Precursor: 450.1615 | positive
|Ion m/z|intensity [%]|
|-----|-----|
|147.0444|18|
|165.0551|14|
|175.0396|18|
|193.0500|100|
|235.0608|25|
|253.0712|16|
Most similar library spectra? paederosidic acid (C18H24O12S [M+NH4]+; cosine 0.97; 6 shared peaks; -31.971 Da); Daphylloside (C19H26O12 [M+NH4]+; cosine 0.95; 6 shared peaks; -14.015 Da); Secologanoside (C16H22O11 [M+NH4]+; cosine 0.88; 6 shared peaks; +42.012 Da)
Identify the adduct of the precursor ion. [M+NH4]+
Write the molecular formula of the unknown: C18H24O12
Which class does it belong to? Prenol lipids / Terpene glycosides
Natural-product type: Terpenoids; Monoterpenoids
What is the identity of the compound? Asperulosidic acid
In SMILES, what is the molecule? OCC1OC(OC2OC=C(C(=O)O)C3C(O)C=C(COC(C)=O)C23)C(O)C(O)C1O
Which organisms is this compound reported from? Morinda citrifolia, Morinda elliptica, Morinda coreia and 22 more
Which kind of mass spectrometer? Orbitrap ID-X
Energy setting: NCE 20%
